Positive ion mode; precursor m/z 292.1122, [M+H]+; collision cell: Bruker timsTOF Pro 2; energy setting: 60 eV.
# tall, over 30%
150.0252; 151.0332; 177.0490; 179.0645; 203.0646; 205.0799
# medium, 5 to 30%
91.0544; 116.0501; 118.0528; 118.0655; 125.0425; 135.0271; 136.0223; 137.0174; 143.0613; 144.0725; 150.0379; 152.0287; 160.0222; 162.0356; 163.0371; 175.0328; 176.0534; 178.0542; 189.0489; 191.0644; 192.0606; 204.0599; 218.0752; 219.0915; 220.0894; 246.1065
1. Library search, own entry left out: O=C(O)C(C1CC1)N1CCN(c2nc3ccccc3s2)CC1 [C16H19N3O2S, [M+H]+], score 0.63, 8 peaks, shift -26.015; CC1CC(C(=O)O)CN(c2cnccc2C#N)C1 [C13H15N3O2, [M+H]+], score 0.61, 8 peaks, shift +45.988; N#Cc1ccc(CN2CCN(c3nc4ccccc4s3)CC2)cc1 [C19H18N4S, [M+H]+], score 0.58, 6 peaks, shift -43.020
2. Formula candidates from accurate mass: C22H13N (+0.4 ppm), C14H17N3O2S (+2.7 ppm), C11H16ClF2N5 (-4.5 ppm), C8H19F2N3O4S (-5.2 ppm), C7H17F3N5O2P (-7.8 ppm); 35 CHNOPSFCl formulas within 10 ppm
3. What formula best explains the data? C14H17N3O2S
4. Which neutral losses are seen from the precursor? CH2O2 (formic acid (or H2O + CO)) to 246.1065
5. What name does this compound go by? 2-({5-methyl-8-thia-4,6-diazatricyclo[7.4.0.0,2,7]trideca-1(9),2,4,6-tetraen-3-yl}amino)propanoic acid
6. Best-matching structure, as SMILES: Cc1nc(NC(C)C(=O)O)c2c3c(sc2n1)CCCC3
